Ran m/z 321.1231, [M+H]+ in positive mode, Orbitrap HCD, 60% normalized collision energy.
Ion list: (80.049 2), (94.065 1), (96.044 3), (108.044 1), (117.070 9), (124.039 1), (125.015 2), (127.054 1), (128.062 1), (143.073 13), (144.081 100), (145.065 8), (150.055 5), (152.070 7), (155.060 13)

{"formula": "C19H16N2O3", "groups": "urea, benzene ring", "smiles": "O=C(Nc1ccc2c(c1)OCCO2)Nc1cccc2ccccc12"}
